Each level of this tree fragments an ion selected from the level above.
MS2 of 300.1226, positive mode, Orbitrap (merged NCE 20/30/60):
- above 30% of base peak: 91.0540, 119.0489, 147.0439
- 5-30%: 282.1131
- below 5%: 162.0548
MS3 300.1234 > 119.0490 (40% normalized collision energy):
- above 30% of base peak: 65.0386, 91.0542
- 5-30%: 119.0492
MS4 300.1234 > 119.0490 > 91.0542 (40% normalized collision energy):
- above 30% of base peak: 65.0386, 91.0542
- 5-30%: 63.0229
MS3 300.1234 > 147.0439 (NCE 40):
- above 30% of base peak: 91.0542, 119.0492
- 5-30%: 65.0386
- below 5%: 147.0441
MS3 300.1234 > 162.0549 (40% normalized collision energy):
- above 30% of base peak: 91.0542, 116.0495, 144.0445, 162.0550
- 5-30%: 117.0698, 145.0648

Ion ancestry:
C17H18NO4+ -(C9H11NO3)-> C8H7O+ -(CO)-> C7H7+
C17H18NO4+ -(C8H11NO2)-> C9H7O2+
C17H18NO4+ -(C8H10O2)-> C9H8NO2+
1. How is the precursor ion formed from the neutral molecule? [M+H]+
2. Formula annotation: C17H17NO4
3. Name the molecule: N-trans-p-Coumaroyloctopamine
4. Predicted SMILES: O=C(C=Cc1ccc(O)cc1)NCC(O)c1ccc(O)cc1
5. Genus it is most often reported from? Solanum
